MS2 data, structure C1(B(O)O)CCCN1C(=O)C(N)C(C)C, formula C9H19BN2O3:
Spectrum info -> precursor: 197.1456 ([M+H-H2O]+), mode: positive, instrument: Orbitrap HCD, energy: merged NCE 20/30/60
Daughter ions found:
mz;intensity [%];assignment
45.0141;4;BH2O2+
46.0286;6;
54.0337;2;C3H4N+
55.0541;20;C4H7+
70.0648;29;C4H8N+
72.0805;6;C4H10N+
82.0649;14;C5H8N+
98.0769;2;C4H9BNO+
126.0718;100;C5H9BNO2+
179.1351;7;C9H16BN2O+
197.1455;18;C9H18BN2O2+
